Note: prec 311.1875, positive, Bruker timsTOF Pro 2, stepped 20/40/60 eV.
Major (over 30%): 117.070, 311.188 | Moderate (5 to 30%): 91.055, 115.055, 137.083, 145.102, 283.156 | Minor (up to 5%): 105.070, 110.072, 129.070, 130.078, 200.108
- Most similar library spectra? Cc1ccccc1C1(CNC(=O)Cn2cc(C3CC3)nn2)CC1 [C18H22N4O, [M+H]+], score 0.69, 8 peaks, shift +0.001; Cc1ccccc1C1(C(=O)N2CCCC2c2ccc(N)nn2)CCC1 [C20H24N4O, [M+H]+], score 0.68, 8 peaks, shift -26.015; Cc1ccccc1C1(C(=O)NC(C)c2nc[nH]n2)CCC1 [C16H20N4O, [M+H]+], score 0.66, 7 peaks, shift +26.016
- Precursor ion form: [M+H]+
- Neutral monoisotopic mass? 310.1794
- Possible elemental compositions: C18H22N4O (+2.8 ppm), C14H27FO6 (+3.4 ppm), C12H24F2N4O3 (-4.6 ppm), C16H32Cl2O (-9.0 ppm); 23 CHNOPSFCl formulas within 10 ppm
- Chemical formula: C18H22N4O
- For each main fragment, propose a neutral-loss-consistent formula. 283.156 C16H19N4O+; 145.102 C11H13+; 137.083 C6H9N4+; 129.070 C10H9+; 117.070 C9H9+; 115.055 C9H7+; 91.055 C7H7+
- Which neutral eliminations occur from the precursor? C2H4 (ethylene) to 283.156
- Which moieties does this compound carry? amide, benzene ring
- Exam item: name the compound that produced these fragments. 3-methyl-7-[1-(3-methylphenyl)cyclobutanecarbonyl]-5H,6H,7H,8H-[1,2,4]triazolo[4,3-a]pyrazine
- Structure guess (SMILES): Cc1cccc(C2(C(=O)N3CCn4c(C)nnc4C3)CCC2)c1
